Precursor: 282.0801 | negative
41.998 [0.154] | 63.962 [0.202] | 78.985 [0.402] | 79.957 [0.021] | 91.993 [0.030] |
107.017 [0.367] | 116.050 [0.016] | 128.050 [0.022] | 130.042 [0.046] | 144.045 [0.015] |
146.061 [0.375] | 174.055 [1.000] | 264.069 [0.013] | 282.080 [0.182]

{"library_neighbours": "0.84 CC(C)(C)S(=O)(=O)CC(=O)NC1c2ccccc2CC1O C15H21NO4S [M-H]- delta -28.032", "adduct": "[M-H]-", "formula": "C13H17NO4S", "fragments": "174.055 C10H8NO2-; 146.061 C9H8NO-; 130.042 C9H6O-; 107.017 C3H7O2S-; 78.985 CH3O2S-; 63.962 O2S-; 41.998 CNO-", "diagnostic_ions": "41.998 = cyanate", "smiles": "OC1Cc2ccccc2C1NC(=O)C(C)S(C)(=O)=O", "instrument": "Orbitrap ID-X", "collision_energy": "merged NCE 20/30/60"}
